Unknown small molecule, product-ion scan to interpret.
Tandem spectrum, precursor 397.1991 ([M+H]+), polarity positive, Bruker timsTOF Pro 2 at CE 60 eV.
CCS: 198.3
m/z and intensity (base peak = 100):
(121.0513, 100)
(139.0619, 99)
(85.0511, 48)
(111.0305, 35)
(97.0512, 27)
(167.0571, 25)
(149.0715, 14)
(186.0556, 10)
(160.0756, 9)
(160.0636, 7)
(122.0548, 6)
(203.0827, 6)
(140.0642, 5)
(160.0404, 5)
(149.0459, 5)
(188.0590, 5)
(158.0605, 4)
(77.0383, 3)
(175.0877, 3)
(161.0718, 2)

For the [M+H]+ case the neutral comes to 397.1991 - 1.0073 = 396.1918 Da.
Searched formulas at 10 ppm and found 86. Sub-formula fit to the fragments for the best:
C17H25FN6O4 -0.8 ppm, 100%
C18H29N4O4P -2.1 ppm, 100%
C20H24N6O3 +2.1 ppm, 100%
C15H25ClN10O +4.3 ppm, 97%
Result: C20H24N6O3 (+2.1 ppm, RDBE 12). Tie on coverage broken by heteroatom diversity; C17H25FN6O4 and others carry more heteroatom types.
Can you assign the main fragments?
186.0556 C11H8NO2+, loss of C9H17N5O
149.0715 C8H9N2O+, loss of C12H16N4O2
139.0619 C5H7N4O+, loss of C15H18N2O2
121.0513 C5H5N4+, loss of C15H20N2O3
111.0305 C3H3N4O+, loss of C17H22N2O2
97.0512 C3H5N4+, loss of C17H20N2O3
85.0511 C2H5N4+, loss of C18H20N2O3
What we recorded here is N-(1-cyclohexyl-1H-1,2,4-triazol-3-yl)-3-[3-(4-methoxyphenyl)-1,2,4-oxadiazol-5-yl]propanamide, with formula C20H24N6O3 and SMILES COc1ccc(-c2noc(CCC(=O)Nc3ncn(C4CCCCC4)n3)n2)cc1.
